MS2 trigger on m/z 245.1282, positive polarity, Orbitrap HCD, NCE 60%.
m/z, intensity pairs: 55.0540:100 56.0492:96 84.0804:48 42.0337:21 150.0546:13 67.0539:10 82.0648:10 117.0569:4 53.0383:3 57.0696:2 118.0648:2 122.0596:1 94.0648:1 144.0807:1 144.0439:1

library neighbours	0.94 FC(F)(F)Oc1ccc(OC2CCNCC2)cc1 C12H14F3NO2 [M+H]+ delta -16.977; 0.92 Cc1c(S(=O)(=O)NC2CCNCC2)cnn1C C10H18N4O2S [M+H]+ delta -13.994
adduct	[M+H]+
neutral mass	244.1212
formula	C14H16N2O2
precursor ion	C14H17N2O2+
fragments	117.0569 C8H7N+; 84.0804 C5H10N+; 82.0648 C5H8N+; 67.0539 C5H7+; 56.0492 C3H6N+; 55.0540 C4H7+; 42.0337 C2H4N+
diagnostic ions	84.0804 = tetrahydropyridinium (piperidine type), 57.0696 = butyl cation
smiles	O=C(O)c1ccc2[nH]cc(C3CCNCC3)c2c1
